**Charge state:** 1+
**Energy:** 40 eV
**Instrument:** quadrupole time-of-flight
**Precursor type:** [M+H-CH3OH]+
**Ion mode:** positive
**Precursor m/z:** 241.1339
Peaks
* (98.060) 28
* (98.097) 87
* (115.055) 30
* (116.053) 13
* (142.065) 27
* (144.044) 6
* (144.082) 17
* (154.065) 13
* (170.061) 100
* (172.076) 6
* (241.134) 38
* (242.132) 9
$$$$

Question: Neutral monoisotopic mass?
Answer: 272.1525
Question: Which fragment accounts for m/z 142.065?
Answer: C10H8N+
Question: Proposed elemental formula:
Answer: C16H20N2O2
Question: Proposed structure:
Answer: COCCn1c(C(=O)N2CCCC2)cc2ccccc21
Question: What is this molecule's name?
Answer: 1-(2-methoxyethyl)-2-(pyrrolidine-1-carbonyl)-1H-indole
